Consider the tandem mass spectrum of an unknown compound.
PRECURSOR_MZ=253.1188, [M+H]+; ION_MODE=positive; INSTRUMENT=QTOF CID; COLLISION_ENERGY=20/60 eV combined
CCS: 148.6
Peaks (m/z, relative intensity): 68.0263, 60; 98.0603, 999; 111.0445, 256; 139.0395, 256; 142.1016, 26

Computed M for [M+H]+: 253.1188 - 1.0073 = 252.1115
15 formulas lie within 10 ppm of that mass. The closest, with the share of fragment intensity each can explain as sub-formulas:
C12H16N2O4 +2.0 ppm, 98%
C9H17FN2O5 -2.5 ppm, 68%
C10H18F2N2OS +2.9 ppm, 84%
C7H17ClN6O2 +5.4 ppm, 82%
C10H13FN6O -7.8 ppm, 100%
Tie-break: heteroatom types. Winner C12H16N2O4 (+2.0 ppm, RDBE 6); runner-up C10H13FN6O needs more element kinds.
With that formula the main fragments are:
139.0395 C7H7O3+, loss of C5H10N2O
111.0445 C6H7O2+, loss of C6H10N2O2
98.0603 C5H8NO+, loss of C7H9NO3
68.0263 C4H4O+, loss of C8H13N2O3
Possible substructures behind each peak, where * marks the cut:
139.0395 *Cc1ccc(C(=O)OC)o1
111.0445 *Cc1ccc(C(*)=O)o1
98.0603 *C(=O)CC1(N)CC1
68.0263 *c1ccc(*)o1
Formula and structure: C12H16N2O4; COC(=O)c1ccc(CNC(=O)CC2(N)CC2)o1
